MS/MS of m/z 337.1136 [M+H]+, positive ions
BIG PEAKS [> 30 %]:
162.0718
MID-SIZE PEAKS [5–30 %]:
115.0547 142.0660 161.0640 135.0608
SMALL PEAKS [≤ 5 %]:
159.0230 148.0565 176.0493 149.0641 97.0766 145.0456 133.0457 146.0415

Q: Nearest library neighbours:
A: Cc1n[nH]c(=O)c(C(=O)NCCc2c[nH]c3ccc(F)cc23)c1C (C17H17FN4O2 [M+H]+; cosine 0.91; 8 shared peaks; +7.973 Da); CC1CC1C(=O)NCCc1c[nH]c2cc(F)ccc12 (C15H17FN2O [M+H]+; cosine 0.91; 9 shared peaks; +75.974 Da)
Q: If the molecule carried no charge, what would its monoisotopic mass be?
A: 336.1056
Q: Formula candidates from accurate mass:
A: C17H21ClN2OS (0.0 ppm), C15H17FN4O2S (+2.1 ppm), C8H20ClF2N6O2P (+6.3 ppm); 83 CHNOPSFCl formulas within 10 ppm
Q: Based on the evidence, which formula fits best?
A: C15H17FN4O2S
Q: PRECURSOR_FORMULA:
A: C15H18FN4O2S+
Q: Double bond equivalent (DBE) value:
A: 9
Q: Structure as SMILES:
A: CCn1cc(S(=O)(=O)NCCc2c[nH]c3ccc(F)cc23)cn1
Q: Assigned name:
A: 1-ethyl-N-[2-(5-fluoro-1H-indol-3-yl)ethyl]-1H-pyrazole-4-sulfonamide
Q: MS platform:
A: Bruker timsTOF Pro 2
Q: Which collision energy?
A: 40 eV
Q: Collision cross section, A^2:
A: 243.8
